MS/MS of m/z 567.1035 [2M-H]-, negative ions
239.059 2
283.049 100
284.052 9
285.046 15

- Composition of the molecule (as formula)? C12H13ClN2O4
- Identify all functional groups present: carboxylic acid; amide; pyridine; morpholine; aryl chloride
- Inferred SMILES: O=C(O)CC1COCCN1C(=O)c1ccc(Cl)cn1
- Instrument: Bruker timsTOF Pro 2
- Collision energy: 20 eV
- CCS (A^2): 220.6
